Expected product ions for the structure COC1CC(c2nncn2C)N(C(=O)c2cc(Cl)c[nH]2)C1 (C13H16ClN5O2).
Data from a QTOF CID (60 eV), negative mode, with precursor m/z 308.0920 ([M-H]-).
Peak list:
[193.016,3%]
[143.002,2%] C5H4ClN2O-
[133.052,9%] C6H5N4-
[126.983,11%]
[124.990,6%] C5H2ClN2-
[122.071,4%] C6H8N3-
[107.048,3%]
[99.996,100%] C4H3ClN-
[98.988,70%] C4H2ClN-
[93.021,3%]
[91.031,5%] C5H3N2-
[82.041,8%] C3H4N3-
[81.033,6%] C5H5O-
[66.035,4%] C4H4N-
